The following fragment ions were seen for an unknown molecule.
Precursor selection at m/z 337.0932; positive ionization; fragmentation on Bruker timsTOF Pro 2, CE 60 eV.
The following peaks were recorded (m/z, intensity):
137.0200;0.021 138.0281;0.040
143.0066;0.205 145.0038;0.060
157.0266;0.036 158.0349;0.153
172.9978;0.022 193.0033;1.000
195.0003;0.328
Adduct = [M+H]+
Neutral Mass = 336.0852
Precursor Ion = C14H17ClF3N2O2+
Fragments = 193.0033 C8H5ClF3+, 157.0266 C8H4F3+, 138.0281 C8H4F2+
Formula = C14H16ClF3N2O2
Rdbe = 6
Groups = amide; methoxy; tertiary amine; benzene ring; pyrrolidine; trifluoromethyl; aryl chloride
Smiles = COC1CC(C(N)=O)N(Cc2cc(C(F)(F)F)ccc2Cl)C1
